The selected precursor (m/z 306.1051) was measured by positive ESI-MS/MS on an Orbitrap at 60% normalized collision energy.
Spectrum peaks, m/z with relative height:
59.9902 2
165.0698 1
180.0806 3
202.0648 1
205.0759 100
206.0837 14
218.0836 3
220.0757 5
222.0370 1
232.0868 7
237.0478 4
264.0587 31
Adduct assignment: [M+H]+. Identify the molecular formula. C18H15N3S. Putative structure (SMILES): CCCSc1nnc2c3ccccc3c3ccccc3c2n1.
